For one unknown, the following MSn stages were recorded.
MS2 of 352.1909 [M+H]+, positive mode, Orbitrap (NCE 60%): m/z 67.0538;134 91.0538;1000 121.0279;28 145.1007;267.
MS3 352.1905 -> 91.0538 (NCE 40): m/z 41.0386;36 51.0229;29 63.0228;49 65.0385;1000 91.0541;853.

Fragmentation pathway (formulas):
C22H26NO3+ -(C15H19NO3)-> C7H7+
- What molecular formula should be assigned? C22H25NO3
- Chemical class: Phenylacetamides
- Which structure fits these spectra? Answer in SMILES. CC(NC(=O)C1(c2ccccc2)CCCC1)C1COc2ccccc2O1
